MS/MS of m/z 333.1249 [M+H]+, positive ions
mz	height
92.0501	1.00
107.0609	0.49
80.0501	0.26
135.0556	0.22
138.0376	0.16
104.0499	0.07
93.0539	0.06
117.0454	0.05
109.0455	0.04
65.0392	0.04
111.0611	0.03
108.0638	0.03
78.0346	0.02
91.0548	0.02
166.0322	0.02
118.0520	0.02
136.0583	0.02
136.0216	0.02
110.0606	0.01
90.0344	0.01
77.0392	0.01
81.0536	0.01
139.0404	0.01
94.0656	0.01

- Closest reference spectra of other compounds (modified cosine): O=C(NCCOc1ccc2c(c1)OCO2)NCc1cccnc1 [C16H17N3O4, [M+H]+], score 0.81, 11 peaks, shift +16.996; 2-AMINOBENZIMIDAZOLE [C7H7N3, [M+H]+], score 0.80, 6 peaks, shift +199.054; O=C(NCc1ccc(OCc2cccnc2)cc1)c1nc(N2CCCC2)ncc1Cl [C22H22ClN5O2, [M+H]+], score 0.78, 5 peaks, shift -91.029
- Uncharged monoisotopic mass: 332.1170
- Candidate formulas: C15H19F3N2OS (+1.8 ppm), C20H16N2O3 (+4.6 ppm), C15H22F2N2S2 (-4.9 ppm); 75 CHNOPSFCl formulas within 10 ppm
- Write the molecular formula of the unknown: C15H19F3N2OS
- For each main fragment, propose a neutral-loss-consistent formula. 138.0376 C7H8NS+; 135.0556 C7H7N2O+; 107.0609 C6H7N2+; 104.0499 C7H6N+
- Assigned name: 3-[(methylsulfanyl)methyl]-N-[4-(trifluoromethyl)cyclohexyl]pyridine-2-carboxamide
- Structure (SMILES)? CSCc1cccnc1C(=O)NC1CCC(C(F)(F)F)CC1
- Instrument: Bruker timsTOF Pro 2
- Energy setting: 60 eV
- Collision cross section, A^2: 171.9
